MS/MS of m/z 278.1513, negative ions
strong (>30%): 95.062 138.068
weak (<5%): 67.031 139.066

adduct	[M-H]-
neutral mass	279.1583
formula	C14H21N3O3
name	2-[1-(1-ethyl-1H-pyrazole-4-amido)cyclohexyl]acetic acid
smiles	CCn1cc(C(=O)NC2(CC(=O)O)CCCCC2)cn1
instrument	Bruker timsTOF Pro 2
collision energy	40 eV
ccs	172.5
